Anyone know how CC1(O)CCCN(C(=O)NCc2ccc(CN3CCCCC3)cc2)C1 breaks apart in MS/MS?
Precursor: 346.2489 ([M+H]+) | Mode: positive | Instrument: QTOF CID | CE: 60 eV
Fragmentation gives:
strong (>30%): 98.0969
medium (5-30%): 70.0659 79.0549 81.0702 91.0548 96.0448 96.0814 124.0761 137.0717
weak (<5%): 80.0499 81.0575 82.0654 105.0708 106.0666 146.0608 152.0950
